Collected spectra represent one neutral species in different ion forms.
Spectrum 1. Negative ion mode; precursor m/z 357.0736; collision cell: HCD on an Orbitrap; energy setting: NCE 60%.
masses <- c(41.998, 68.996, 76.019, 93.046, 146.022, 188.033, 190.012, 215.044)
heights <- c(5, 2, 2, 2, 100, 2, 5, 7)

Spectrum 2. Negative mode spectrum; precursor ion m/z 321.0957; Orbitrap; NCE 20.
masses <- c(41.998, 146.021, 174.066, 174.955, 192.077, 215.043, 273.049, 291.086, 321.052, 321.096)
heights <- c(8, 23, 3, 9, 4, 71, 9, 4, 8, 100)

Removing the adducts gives 322.1042 from 357.0736 as [M+Cl]-, 322.1030 from 321.0957 as [M-H]-.
- Empirical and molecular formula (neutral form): C15H13F3N4O
- Top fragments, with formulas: from the [M-H]- precursor, 291.086 C14H10F3N4-; 174.066 C9H8N3O-; 146.021 C6H3F3N-; 41.998 CNO-
- Elucidated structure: O=C(NC1CN(c2ccccn2)C1)c1ccc(C(F)(F)F)nc1
